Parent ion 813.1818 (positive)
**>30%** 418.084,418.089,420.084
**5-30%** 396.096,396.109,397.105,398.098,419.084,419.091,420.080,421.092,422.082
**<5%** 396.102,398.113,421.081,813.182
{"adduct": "[2M+Na]+", "formula": "C19H22ClNO4S", "instrument": "Bruker timsTOF Pro 2", "collision_energy": "20 eV", "ccs": "276.8"}
